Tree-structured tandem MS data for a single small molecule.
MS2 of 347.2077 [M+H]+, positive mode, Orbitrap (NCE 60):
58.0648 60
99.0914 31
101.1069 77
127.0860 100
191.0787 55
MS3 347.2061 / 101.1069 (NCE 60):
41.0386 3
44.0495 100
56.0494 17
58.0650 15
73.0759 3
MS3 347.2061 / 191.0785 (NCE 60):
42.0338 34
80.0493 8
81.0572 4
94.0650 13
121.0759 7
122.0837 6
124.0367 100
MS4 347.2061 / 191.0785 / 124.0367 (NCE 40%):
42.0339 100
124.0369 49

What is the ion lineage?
C18H27N4O3+, minus C13H14N2O3 gives C5H13N2+
Question: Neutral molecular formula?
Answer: C18H26N4O3
Question: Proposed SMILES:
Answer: CC(=O)Nc1cccc(NC(=O)N2CCCN(C(=O)C(C)C)CC2)c1
